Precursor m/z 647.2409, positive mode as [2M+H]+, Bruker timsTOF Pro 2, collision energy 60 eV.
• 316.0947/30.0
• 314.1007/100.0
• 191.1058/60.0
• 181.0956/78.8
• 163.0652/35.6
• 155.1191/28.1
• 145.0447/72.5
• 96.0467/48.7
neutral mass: 323.1182
formula: C17H14FN5O
smiles: N#Cc1c(F)cccc1NCCNC(=O)c1c[nH]c2ncccc12
